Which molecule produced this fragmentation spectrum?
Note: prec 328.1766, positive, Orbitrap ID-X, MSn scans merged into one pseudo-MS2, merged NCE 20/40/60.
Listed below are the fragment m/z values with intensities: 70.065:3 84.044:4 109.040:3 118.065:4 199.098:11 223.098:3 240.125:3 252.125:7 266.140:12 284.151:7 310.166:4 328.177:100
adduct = [M+H]+
formula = C17H21N5O2
name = 2-[(2-HYDROXYETHYL)[5-METHYL-2-(3-METHYLPHENYL)-[1,2,4]TRIAZOLO[1,5-A]PYRIMIDIN-7-YL]AMINO]ETHAN-1-OL
smiles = Cc1cccc(-c2nc3nc(C)cc(N(CCO)CCO)n3n2)c1
